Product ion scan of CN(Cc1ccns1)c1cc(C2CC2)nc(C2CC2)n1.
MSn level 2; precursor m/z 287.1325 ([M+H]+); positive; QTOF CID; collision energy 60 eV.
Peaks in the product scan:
m/z: 80.0504 98.0066 118.0663 133.0779 145.0767 159.0920 174.1032 188.1190
rel. int.: 33 43 30 32 38 100 47 55
